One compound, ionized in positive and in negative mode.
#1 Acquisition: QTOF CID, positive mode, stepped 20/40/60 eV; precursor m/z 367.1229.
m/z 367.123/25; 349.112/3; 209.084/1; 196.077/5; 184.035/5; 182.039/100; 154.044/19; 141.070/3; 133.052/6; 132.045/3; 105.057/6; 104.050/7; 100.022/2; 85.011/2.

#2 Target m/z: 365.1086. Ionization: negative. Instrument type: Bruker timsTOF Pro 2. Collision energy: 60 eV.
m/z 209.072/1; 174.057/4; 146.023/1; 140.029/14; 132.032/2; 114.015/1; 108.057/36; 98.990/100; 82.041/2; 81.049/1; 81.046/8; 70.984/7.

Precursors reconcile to 366.1156 from 367.1229 as [M+H]+, 366.1159 from 365.1086 as [M-H]-.
{"formula": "C19H18N4O2S", "fragments": "from the [M+H]+ precursor, 196.077 C13H10NO+, 182.039 C7H8N3OS+, 154.044 C6H8N3S+, 105.057 C7H7N+, 104.050 C7H6N+", "smiles": "O=C(CSc1nncn1C1CC1)Nc1ccc(Oc2ccccc2)cc1"}
